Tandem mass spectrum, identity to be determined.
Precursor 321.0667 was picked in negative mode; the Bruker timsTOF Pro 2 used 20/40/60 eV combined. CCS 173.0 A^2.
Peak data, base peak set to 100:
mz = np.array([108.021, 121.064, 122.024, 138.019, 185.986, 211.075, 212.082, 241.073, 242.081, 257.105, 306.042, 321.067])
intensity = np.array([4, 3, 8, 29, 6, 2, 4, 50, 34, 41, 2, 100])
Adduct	[M-H]-
Neutral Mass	322.0736
Precursor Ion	C13H13N4O4S-
Fragments	185.986 C6H4NO4S-, 122.024 C6H4NO2-
Formula	C13H14N4O4S
Rdbe	9
Groups	aniline nitrogen; nitro; sulfonamide; benzene ring; pyridine
Smiles	CN(C)c1ccc(NS(=O)(=O)c2ccc([N+](=O)[O-])cc2)cn1
Name	N-[6-(dimethylamino)pyridin-3-yl]-4-nitrobenzene-1-sulfonamide
